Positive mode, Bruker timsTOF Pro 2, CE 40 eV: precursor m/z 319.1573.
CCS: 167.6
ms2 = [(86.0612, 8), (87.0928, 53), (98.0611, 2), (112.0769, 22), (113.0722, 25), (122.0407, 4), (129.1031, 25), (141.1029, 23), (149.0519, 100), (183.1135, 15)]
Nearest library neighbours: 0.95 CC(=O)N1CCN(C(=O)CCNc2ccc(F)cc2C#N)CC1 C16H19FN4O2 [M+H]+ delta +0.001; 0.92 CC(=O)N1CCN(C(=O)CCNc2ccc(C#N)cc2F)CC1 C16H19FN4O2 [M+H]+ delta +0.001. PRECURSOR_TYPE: [M+H]+. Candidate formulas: C11H22F4N4S (-0.3 ppm), C9H19FN10S (+0.4 ppm), C16H19FN4O2 (+2.6 ppm), C12H24F2O7 (+3.2 ppm); 36 CHNOPSFCl formulas within 10 ppm. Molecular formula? C16H19FN4O2. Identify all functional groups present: amide; aniline nitrogen; nitrile; benzene ring; piperazine; aryl fluoride. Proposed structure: CC(=O)N1CCN(C(=O)CCNc2cccc(F)c2C#N)CC1.
